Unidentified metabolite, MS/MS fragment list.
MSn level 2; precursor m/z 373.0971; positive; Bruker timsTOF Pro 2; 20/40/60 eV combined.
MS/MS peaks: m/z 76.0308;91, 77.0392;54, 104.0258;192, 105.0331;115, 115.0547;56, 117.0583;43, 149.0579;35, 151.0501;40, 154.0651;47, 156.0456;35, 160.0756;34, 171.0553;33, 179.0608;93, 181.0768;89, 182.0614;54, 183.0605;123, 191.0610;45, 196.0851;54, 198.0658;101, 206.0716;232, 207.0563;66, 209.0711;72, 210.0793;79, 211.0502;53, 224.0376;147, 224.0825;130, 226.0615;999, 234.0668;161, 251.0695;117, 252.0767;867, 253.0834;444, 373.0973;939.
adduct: [M+H]+
neutral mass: 372.0892
precursor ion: C17H17N4O4S+
fragments: 252.0767 C14H10N3O2+; 234.0668 C14H8N3O+; 224.0825 C13H10N3O+; 224.0376 C10H10NO3S+; 206.0716 C13H8N3+
diagnostic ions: 105.0331 = benzoyl, 77.0392 = phenyl
formula: C17H16N4O4S
rdbe: 12
groups: amide; sulfonamide; benzene ring; imidazole
smiles: O=C(Nc1ccc2[nH]c(=O)[nH]c2c1)c1cccc(S(=O)(=O)NC2CC2)c1
